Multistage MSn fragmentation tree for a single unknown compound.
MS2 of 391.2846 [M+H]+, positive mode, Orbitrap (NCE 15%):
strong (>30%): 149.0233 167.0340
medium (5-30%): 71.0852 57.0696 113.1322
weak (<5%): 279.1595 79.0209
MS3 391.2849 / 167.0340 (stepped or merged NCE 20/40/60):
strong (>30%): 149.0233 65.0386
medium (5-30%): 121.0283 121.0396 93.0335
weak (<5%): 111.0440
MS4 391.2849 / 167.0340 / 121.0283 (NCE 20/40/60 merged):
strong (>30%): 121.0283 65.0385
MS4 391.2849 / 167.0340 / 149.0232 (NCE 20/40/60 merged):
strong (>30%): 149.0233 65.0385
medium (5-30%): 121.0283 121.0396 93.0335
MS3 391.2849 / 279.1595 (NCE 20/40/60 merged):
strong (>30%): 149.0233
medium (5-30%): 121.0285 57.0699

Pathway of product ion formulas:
C24H39O4+, minus C16H32 gives C8H7O4+, minus CH2O2 gives C7H5O2+
C24H39O4+, minus C16H32 gives C8H7O4+, minus H2O gives C8H5O3+
C24H39O4+, minus C8H16 gives C16H23O4+
{"formula": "C24H38O4", "smiles": "CCCCCCCCOC(=O)c1ccccc1C(=O)OCCCCCCCC", "name": "Dioctyl phthalate"}
